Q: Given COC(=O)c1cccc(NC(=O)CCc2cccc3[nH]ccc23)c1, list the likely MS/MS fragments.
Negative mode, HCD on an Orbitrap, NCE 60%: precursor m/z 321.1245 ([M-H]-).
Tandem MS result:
150.056(1000) "C8H8NO2-"
135.032(562) "C7H5NO2-"
170.061(400) "C11H8NO-"
91.042(307) "C6H5N-"
92.050(116) "C6H6N-"
41.003(83) "C2HO-"
